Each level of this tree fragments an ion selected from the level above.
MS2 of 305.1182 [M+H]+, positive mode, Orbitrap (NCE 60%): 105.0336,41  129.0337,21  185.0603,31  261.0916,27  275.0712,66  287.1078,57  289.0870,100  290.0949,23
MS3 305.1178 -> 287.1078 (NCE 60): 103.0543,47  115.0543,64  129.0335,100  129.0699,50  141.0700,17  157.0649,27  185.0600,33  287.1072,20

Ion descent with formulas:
C20H17O3+ -(H2O)-> C20H15O2+
FORMULA	C20H16O3
CLASS	Phenylpropanoids and polyketides > Flavonoids > Pyranoflavonoids
NP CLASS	Shikimates and Phenylpropanoids > Flavonoids > Flavones
SMILES	CC1(C)C=Cc2c(ccc3c(=O)cc(-c4ccccc4)oc23)O1
NAME	8,8-Dimethyl-2-phenyl-4H,8H-benzo(1,2-b:3,4-b')dipyran-4-one
